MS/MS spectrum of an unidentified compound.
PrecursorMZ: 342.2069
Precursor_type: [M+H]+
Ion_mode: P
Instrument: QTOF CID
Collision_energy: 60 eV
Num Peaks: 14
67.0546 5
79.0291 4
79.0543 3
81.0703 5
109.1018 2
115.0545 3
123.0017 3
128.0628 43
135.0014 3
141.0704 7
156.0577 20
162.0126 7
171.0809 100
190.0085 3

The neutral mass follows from [M+H]+ as 342.2069 - 1.0073 = 341.1996 Da.
Got 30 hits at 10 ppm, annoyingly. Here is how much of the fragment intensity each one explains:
C21H27NO3 +1.6 ppm, 90%
C15H28N5O2P +4.6 ppm, 90%
C19H24FN5 -5.7 ppm, 92%
C17H23N7O +9.4 ppm, 92%
Coverage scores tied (C21H27NO3, C19H24FN5); formula set to C21H27NO3 (+1.6 ppm, RDBE 9).
Fragment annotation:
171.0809 C12H11O+, loss of C9H17NO2
156.0577 C11H8O+, loss of C10H20NO2
141.0704 C11H9+, loss of C10H19NO3
128.0628 C10H8+, loss of C11H20NO3
81.0703 C6H9+, loss of C15H19NO3
Structural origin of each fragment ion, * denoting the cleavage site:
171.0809 *Cc1cccc2ccc(OC)cc12
156.0577 *c1cccc2ccc(OC)cc12
141.0704 *Cc1cccc2ccc(*)cc12
128.0628 *c1ccc2cccc(*)c2c1
These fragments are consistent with 2-(7-methoxynaphthalen-1-yl)-N-[2-(propan-2-yl)oxan-4-yl]acetamide, C21H27NO3 (COc1ccc2cccc(CC(=O)NC3CCOC(C(C)C)C3)c2c1).
